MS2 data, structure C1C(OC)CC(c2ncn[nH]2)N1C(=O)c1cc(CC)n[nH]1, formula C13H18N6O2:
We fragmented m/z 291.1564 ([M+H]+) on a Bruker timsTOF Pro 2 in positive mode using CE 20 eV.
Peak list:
BEGIN PEAKS
123.0557 39 "C6H7N2O+"
137.0827 10 "C6H9N4+"
164.0823 13 "C8H10N3O+"
169.1088 37 "C7H13N4O+"
196.1087 41 "C9H14N3O2+"
222.1241 9 "C11H16N3O2+"
291.1569 100 "C13H19N6O2+"
END PEAKS
